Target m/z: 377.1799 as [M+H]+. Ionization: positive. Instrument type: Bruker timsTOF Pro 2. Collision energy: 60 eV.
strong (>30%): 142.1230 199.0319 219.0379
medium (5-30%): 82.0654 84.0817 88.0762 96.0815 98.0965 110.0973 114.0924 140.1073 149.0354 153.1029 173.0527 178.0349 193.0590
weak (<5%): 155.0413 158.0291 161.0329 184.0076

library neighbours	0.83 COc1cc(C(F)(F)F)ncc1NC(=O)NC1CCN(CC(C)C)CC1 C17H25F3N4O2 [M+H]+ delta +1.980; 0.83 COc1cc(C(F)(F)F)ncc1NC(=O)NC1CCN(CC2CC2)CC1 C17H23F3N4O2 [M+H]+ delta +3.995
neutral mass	376.1722
formula	C16H23F3N4O3
rdbe	6
groups	methoxy, tertiary amine, urea, pyridine, piperidine, trifluoromethyl
name	1-[4-methoxy-6-(trifluoromethyl)pyridin-3-yl]-3-[1-(2-methoxyethyl)piperidin-4-yl]urea
smiles	N(C(=O)NC1CCN(CCOC)CC1)c1cnc(C(F)(F)F)cc1OC
